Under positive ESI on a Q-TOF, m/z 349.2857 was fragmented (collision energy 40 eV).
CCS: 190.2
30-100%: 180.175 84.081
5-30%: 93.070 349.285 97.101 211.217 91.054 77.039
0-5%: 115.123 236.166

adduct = [M+H]+
formula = C21H36N2O2
groups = amide; tertiary amine; piperidine
smiles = CC1CCC(N2CCC(N(C)C(=O)C3CC34CCOCC4)CC2)CC1
